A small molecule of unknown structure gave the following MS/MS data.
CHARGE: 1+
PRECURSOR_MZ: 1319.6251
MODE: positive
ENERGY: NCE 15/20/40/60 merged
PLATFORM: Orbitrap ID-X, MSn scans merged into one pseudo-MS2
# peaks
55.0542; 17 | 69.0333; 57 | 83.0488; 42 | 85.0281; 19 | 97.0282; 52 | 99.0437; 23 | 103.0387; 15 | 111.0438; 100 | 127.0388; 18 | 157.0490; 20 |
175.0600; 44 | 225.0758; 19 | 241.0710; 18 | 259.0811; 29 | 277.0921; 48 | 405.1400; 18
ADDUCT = [M+H]+
FORMULA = C63H98O29
SMILES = CC1OC2OC3C(OCC(O)C3O)OC(=O)C34CCC(C)(C)CC3C3=CCC5C6(C)CC(O)C(OC7OC(CO)C(O)C(O)C7OC7OCC(OC(=O)CC(C)(O)CC(=O)OC1C(OC1OCC(O)C(O)C1O)C2O)C(O)C7O)C(C)(CO)C6CCC5(C)C3(C)CC4
NAME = Tubeimoside I
MAIN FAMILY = Cucurbitaceae
